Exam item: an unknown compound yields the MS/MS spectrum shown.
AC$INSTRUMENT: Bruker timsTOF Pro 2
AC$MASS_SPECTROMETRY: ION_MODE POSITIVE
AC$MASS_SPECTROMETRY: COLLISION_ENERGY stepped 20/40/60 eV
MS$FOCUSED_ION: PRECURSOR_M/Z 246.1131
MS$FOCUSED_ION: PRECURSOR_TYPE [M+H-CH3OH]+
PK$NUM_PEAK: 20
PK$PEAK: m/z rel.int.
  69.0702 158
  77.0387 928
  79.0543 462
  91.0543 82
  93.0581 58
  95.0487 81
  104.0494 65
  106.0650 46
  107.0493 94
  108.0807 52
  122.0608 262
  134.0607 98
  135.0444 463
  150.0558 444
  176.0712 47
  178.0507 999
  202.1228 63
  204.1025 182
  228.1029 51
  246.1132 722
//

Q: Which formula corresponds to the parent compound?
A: C15H19NO4
Q: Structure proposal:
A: c1c(NC(=O)CC2(OC)CCC2)ccc(C(=O)O)c1C
